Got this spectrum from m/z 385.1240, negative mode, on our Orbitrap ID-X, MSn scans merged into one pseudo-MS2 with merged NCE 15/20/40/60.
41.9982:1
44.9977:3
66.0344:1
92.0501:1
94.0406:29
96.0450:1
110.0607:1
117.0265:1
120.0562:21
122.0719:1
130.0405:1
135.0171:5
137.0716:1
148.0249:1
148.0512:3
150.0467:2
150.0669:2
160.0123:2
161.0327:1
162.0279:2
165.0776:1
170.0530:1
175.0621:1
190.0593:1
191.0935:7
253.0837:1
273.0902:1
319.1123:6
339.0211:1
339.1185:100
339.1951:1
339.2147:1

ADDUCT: [M+HCOO]-
CANDIDATE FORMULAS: C14H15F3N6O (-0.4 ppm), C18H25ClO2S (-1.7 ppm), C17H14F2N6 (+2.9 ppm); 33 CHNOPSFCl formulas within 5 ppm
FORMULA: C14H15F3N6O
NEUTRAL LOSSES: CH2O2 (formic acid from the adduct) to 339.1185
SMILES: O=C(C1CCc2n[nH]nc2C1)N1CCn2c(cnc2C(F)(F)F)C1
